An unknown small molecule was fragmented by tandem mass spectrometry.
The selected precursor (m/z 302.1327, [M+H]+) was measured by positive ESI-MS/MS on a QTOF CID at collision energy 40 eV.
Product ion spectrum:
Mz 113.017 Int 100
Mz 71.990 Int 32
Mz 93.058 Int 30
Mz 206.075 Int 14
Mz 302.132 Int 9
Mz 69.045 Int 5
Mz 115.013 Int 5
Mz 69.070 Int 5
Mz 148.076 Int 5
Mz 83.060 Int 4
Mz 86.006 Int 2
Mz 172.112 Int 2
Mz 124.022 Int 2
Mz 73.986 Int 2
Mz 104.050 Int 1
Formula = C16H19N3OS
Smiles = Cn1ccnc1Sc1ccc(NC(=O)C2CCCC2)cc1
